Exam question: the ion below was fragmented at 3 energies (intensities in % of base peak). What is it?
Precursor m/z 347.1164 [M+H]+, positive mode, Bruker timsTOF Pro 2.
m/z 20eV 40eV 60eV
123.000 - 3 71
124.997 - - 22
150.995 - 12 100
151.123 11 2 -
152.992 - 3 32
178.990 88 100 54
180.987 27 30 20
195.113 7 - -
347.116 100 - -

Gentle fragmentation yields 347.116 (C18H20ClN2O3+) as the main ion, while stronger fragmentation makes 150.995 (C8H4ClO+) the main ion.
Formula	C18H19ClN2O3
Smiles	O=C(c1ccc(Cl)c2occc12)N1CCCC(N2CCCC2=O)C1
